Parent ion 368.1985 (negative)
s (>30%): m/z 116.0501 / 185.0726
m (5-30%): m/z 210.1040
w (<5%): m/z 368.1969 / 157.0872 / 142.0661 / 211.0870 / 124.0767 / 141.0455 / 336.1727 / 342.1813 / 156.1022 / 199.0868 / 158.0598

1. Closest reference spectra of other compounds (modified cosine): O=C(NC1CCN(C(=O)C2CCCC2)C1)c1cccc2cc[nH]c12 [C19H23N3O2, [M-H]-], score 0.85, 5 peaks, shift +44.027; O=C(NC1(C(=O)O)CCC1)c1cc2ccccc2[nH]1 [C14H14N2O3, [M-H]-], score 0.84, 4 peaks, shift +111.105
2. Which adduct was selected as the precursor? [M-H]-
3. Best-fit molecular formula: C21H27N3O3
4. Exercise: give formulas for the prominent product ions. 210.1040 C13H12N3-; 185.0726 C11H9N2O-; 116.0501 C8H6N-
5. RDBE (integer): 10
6. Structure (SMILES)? COCCC1(C(=O)N2CCN(C(=O)c3cc4ccccc4[nH]3)CC2)CCC1
7. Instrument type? Bruker timsTOF Pro 2
8. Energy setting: 40 eV
9. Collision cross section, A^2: 198.1
